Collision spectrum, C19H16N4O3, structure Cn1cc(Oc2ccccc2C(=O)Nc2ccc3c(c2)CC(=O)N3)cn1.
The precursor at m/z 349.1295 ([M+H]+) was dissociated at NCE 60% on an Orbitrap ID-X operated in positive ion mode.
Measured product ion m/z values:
42.0337 (rel. 12.9) = C2H4N+
54.0336 (rel. 7.7)
81.0443 (rel. 9.4) = C4H5N2+
91.0538 (rel. 28.3) = C7H7+
92.0490 (rel. 7.9) = C6H6N+
95.0487 (rel. 11.6) = C6H7O+
104.0490 (rel. 9.4) = C7H6N+
105.0330 (rel. 17.0) = C7H5O+
118.0647 (rel. 7.8) = C8H8N+
119.0486 (rel. 9.3) = C8H7O+
121.0279 (rel. 62.8) = C7H5O2+
133.0280 (rel. 27.3)
146.0596 (rel. 57.2)
147.0436 (rel. 62.1)
151.0385 (rel. 41.1)
156.0439 (rel. 16.2) = C10H6NO+
157.0279 (rel. 14.7)
160.0388 (rel. 35.6) = C9H6NO2+
174.0546 (rel. 100.0)
201.0654 (rel. 66.7) = C11H9N2O2+
